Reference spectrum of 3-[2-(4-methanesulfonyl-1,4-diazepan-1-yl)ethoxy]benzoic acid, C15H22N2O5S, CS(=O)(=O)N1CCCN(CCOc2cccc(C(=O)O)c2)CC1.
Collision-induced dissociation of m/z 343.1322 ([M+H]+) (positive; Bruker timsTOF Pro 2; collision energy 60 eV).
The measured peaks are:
68.050 <11%>
70.066 <31%>
77.039 <20%>
82.066 <62%>
83.061 <12%>
84.081 <51%>
91.055 <30%>
96.082 <30%>
97.076 <14%>
97.089 <15%>
99.093 <19%>
103.055 <16%>
111.092 <47%>
113.108 <54%>
119.050 <12%>
125.108 <100%>
147.045 <12%>
176.072 <19%>
205.101 <35%>
208.097 <11%>
Collision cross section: 178.4
